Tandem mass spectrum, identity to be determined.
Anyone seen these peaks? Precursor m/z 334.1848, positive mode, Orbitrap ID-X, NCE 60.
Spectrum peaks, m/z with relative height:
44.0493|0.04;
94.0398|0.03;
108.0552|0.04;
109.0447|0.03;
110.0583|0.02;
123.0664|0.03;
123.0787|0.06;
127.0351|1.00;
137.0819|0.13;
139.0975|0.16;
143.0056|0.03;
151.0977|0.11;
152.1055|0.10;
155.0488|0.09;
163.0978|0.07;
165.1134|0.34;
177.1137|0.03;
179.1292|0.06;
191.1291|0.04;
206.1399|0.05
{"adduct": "[M+H]+", "formula": "C17H21F2N5", "smiles": "n1c(N2CCN(Cc3ccc(F)cc3F)CC2)ccnc1NCC"}
